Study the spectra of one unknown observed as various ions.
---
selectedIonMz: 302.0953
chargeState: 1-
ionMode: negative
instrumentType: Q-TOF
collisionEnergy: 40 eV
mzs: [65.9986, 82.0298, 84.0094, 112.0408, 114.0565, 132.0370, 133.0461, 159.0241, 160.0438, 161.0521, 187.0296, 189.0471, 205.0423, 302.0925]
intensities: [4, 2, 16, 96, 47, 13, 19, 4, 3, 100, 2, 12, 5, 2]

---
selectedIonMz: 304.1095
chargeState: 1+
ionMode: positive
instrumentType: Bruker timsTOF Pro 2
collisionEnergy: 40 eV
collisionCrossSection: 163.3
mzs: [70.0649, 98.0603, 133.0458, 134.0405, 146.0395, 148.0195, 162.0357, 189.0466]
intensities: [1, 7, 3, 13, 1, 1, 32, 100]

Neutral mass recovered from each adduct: 303.1026 from 302.0953 as [M-H]-; 303.1022 from 304.1095 as [M+H]+.
1. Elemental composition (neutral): C15H14FN3O3
2. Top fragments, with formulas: from the [M-H]- precursor, 189.0471 C10H6FN2O-, 161.0521 C9H6FN2-, 114.0565 C5H8NO2-, 112.0408 C5H6NO2-, 84.0094 C3H2NO2-
3. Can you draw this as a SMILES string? O=C1CCC(COC(=O)c2c[nH]nc2-c2ccc(F)cc2)N1
